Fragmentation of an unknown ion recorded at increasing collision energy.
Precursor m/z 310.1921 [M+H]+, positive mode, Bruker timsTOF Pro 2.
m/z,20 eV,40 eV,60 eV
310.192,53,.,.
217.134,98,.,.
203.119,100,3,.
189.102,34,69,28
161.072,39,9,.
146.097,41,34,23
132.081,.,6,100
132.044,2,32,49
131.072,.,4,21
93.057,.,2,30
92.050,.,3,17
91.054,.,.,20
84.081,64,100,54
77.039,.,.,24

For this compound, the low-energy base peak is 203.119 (C12H15N2O+) and the high-energy base peak is 132.081 (C9H10N+).
MS2 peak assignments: 217.134 C13H17N2O+, 203.119 C12H15N2O+, 189.102 C11H13N2O+, 161.072 C9H9N2O+, 146.097 C10H12N+, 132.081 C9H10N+, 132.044 C8H6NO+, 131.072 C9H9N+
Best-fit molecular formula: C19H23N3O
Give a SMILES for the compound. N1(C(=O)Nc2ccccc2)CCC(N(C)c2ccccc2)CC1
